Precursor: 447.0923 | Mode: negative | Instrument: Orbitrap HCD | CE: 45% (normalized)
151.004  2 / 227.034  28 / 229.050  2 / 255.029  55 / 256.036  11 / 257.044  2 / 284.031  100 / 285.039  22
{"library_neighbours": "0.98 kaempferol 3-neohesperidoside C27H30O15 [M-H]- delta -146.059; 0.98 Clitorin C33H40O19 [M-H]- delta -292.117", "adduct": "[M-H]-", "neutral_mass": "448.1006", "formula": "C21H20O11", "fragments": "285.039 C15H9O6-; 284.031 C15H8O6-; 255.029 C14H7O5-", "smiles": "O=c1c(OC2OC(CO)C(O)C(O)C2O)c(-c2ccc(O)cc2)oc2cc(O)cc(O)c12", "reported_from": "Camellia sinensis, Phaseolus vulgaris, Ginkgo biloba, Humulus lupulus, among others"}
